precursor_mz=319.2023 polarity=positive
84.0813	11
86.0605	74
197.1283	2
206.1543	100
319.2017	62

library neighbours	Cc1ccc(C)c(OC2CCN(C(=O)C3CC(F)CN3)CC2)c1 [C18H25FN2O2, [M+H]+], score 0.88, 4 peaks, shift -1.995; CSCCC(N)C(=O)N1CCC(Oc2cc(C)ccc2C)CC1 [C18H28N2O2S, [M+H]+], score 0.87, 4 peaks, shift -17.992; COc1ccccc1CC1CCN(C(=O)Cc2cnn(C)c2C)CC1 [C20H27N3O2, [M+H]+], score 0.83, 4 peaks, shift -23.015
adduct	[M+H]+
formula	C18H26N2O3
fragments	206.1543 C13H20NO+, 86.0605 C4H8NO+, 84.0813 C5H10N+
diagnostic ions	84.0813 = tetrahydropyridinium (piperidine type)
smiles	Cc1cccc(C)c1OC1CCN(C(=O)C2COCCN2)CC1
instrument	Bruker timsTOF Pro 2
collision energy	20 eV
ccs	186.4
